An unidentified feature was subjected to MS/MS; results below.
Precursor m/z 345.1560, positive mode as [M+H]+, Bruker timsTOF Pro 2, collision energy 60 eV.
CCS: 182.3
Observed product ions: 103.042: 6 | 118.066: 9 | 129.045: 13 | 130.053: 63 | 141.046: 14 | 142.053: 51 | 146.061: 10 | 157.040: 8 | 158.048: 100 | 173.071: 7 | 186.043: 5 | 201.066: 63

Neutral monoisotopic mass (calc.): 344.1485
Precursor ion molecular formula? C17H21N4O4+
Label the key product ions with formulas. 201.066 C11H9N2O2+, 158.048 C9H6N2O+, 130.053 C8H6N2+
Assignment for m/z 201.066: C11H9N2O2+
What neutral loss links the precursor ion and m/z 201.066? C6H12N2O2
What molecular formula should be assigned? C17H20N4O4
Degree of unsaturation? 10
Which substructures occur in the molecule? amide; methoxy; benzene ring; pyrrolidine; pyrazole
Proposed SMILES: COc1ccc(-n2ccc(C(=O)N3CC(OC)CC3C(N)=O)n2)cc1
